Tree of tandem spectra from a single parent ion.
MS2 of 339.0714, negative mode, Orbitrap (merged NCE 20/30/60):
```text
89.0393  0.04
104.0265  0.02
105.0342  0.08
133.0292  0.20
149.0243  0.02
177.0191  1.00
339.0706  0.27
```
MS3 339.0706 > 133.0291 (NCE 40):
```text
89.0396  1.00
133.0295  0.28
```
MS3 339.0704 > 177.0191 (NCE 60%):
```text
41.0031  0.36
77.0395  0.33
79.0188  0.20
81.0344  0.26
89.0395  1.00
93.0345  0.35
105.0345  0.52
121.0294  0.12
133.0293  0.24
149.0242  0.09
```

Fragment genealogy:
C15H15O9- -(C7H10O7)-> C8H5O2-
C15H15O9- -(C6H10O5)-> C9H5O4-
Adduct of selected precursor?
[M-H]-
Molecular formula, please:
C15H16O9
Chemical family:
Coumarin glycosides
Molecular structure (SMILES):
O=c1ccc2cc(OC3OC(CO)C(O)C(O)C3O)c(O)cc2o1
Name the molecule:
Esculin
